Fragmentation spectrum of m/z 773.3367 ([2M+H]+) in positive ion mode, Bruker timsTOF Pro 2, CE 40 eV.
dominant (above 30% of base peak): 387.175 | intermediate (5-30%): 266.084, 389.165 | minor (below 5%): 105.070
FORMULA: C21H26N2O3S
PRECURSOR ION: C42H53N4O6S2+
RDBE: 10
SMILES: O=C(NCCc1ccccc1)c1cccc(S(=O)(=O)N2CCCCCC2)c1
NAME: 3-(azepane-1-sulfonyl)-N-(2-phenylethyl)benzamide
